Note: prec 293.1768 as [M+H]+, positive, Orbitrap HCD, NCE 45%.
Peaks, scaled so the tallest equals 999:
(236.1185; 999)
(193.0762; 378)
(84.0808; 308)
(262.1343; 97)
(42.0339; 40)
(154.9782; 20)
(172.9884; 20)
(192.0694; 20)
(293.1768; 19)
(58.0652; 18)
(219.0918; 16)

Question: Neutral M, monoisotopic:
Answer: 292.1688
Question: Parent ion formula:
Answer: C18H21N4+
Question: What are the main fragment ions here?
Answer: 262.1343 C17H16N3+, 236.1185 C15H14N3+, 193.0762 C13H9N2+, 84.0808 C5H10N+, 42.0339 C2H4N+
Question: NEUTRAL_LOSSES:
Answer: CH5N (methylamine) to 262.1343
Question: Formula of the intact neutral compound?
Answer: C18H20N4
Question: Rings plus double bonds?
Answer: 11
Question: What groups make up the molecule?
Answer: tertiary amine; aniline nitrogen; benzene ring; piperazine
Question: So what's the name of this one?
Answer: Deschloroclozapine
Question: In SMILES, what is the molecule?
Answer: CN1CCN(C2=Nc3ccccc3Nc3ccccc32)CC1
